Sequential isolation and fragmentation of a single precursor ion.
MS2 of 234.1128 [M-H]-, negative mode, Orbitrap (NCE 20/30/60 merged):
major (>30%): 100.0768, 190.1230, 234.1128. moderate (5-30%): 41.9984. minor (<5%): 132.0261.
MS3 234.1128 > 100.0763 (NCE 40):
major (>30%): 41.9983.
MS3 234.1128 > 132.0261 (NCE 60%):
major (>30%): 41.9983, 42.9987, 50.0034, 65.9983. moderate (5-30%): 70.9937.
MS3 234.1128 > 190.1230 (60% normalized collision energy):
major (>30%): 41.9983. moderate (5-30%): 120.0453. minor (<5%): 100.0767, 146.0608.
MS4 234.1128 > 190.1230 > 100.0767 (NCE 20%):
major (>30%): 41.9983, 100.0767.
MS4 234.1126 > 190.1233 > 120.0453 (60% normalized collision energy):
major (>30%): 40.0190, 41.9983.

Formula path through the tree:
C13H16NO3- -(C8H6O2)-> C5H10NO-
C13H16NO3- -(CO2)-> C12H16NO- -(C7H6)-> C5H10NO-
C13H16NO3- -(CO2)-> C12H16NO- -(C5H10)-> C7H6NO-
Formula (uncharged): C13H17NO3
Inferred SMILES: CC(C)(C)C(=O)NCc1ccc(C(=O)O)cc1
Known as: 4-[(2,2-DIMETHYLPROPANAMIDO)METHYL]BENZOIC ACID
